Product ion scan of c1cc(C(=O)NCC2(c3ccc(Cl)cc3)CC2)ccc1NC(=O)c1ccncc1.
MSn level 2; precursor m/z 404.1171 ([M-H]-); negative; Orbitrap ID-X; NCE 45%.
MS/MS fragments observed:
<peak_list>
  <ion mz="404.1168" intensity="621"/>
  <ion mz="325.0742" intensity="1000"/>
  <ion mz="252.0772" intensity="420"/>
  <ion mz="240.0772" intensity="388"/>
  <ion mz="196.0635" intensity="349"/>
  <ion mz="161.0350" intensity="337"/>
  <ion mz="92.0500" intensity="528"/>
  <ion mz="41.9981" intensity="335"/>
</peak_list>
